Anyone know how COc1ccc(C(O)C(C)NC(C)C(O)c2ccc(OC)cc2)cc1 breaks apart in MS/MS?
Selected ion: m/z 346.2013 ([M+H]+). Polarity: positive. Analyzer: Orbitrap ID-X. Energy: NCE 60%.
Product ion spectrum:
+++ (>30%): [91.054 121.064]
++ (5-30%): [105.069 107.049 115.054 117.069 119.085 132.057 135.080 147.067 147.080 161.096 164.107 174.091 188.107]
+ (<5%): [43.018 56.049 123.080 146.072 149.083]
